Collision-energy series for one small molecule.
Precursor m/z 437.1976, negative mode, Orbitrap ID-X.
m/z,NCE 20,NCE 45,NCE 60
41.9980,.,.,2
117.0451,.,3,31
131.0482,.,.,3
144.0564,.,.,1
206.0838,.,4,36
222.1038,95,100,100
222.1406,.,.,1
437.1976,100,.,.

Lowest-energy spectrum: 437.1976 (C27H25N4O2-) on top. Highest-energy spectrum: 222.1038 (C14H12N3-) on top.
Ionized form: [M-H]-
Fragment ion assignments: 222.1038 C14H12N3-; 206.0838 C14H10N2-; 117.0451 C7H5N2-
Proposed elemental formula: C27H26N4O2
Structure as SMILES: COCCn1cc(CC(=O)NC(c2ccccc2)c2nc3ccccc3[nH]2)c2ccccc21
Title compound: N-[1H-benzimidazol-2-yl(phenyl)methyl]-2-[1-(2-methoxyethyl)-1H-indol-3-yl]acetamide
